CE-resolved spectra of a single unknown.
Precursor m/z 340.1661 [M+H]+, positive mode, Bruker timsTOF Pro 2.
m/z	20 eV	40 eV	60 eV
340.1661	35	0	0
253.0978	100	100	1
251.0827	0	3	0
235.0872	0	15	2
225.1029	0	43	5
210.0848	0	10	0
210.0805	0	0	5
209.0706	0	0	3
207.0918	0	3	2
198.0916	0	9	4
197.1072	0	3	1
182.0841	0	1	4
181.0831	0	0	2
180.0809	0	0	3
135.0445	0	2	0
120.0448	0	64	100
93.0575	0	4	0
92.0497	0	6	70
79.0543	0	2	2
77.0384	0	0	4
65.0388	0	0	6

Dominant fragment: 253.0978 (C15H13N2O2+) at low energy, 120.0448 (C7H6NO+) at high energy.
1. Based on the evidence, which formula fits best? C19H21N3O3
2. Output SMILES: O1CCN(C(=O)c2ccc(C)c(NC(=O)c3cnccc3C)c2)CC1
